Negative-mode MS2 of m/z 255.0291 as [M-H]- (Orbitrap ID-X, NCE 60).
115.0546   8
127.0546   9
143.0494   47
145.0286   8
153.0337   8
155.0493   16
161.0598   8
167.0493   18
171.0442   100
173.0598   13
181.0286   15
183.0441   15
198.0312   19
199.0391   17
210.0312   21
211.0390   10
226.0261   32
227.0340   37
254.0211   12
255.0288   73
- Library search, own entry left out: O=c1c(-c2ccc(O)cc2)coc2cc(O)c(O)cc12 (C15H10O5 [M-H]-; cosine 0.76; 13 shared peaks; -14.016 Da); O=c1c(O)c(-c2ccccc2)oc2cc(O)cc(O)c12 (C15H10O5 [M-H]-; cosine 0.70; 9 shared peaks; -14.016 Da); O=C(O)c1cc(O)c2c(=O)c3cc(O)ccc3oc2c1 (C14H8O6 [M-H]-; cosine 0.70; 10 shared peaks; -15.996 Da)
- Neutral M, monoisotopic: 256.0372
- Which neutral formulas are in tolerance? C9H8F4O4 (+2.0 ppm), C12H10F2O2S (-2.3 ppm), C7H5FN6O4 (+2.9 ppm), C14H8O5 (-3.1 ppm); 15 CHNOPSFCl formulas within 5 ppm
- Molecular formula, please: C14H8O5
- Assign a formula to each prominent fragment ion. 227.0340 C13H7O4-; 226.0261 C13H6O4-; 210.0312 C13H6O3-
- Identify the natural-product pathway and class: Polyketides > Polycyclic aromatic polyketides > Anthraquinones and anthrones
- Tentative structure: O=C1c2ccccc2C(=O)c2c1cc(O)c(O)c2O
- Compound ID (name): Anthragallol
- Known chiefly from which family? Rubiaceae
